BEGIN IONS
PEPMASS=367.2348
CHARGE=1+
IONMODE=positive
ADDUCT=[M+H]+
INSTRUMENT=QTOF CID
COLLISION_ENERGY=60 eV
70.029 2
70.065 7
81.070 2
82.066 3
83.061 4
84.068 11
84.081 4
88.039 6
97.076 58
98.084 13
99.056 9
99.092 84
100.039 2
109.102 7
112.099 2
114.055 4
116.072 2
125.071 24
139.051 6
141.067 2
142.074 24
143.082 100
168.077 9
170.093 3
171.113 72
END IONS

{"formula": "C18H30N4O4", "smiles": "CCOC(=O)N1CCN(CC(=O)NC(=O)NCCC2=CCCCC2)CC1"}
